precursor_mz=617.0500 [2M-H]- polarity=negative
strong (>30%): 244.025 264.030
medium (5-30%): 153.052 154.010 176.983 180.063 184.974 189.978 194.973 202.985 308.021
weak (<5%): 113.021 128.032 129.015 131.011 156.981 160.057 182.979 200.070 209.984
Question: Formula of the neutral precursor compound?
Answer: C11H10F3NO4S
Question: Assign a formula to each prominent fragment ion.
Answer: 244.025 C10H8F2NO2S-; 189.978 C6H2F2NO2S-; 176.983 C6H3F2O2S-
Question: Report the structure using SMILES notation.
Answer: O=C(O)C1CCN(S(=O)(=O)c2ccc(F)c(F)c2F)C1
Question: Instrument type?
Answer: Bruker timsTOF Pro 2
Question: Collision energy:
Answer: 60 eV
Question: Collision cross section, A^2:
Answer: 213.9
